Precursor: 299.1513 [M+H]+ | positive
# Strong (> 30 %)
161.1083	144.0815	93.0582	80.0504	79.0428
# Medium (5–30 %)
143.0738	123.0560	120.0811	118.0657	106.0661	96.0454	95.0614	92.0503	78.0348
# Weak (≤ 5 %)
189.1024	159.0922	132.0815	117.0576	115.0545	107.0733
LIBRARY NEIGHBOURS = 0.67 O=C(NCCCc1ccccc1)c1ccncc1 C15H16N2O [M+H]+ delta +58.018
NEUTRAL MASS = 298.1430
FORMULA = C16H18N4O2
PRECURSOR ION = C16H19N4O2+
SMILES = O=C(NC1(c2noc(C3CC3)n2)CCCC1)c1ccncc1
INSTRUMENT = Bruker timsTOF Pro 2
COLLISION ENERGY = 60 eV
CCS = 181.9
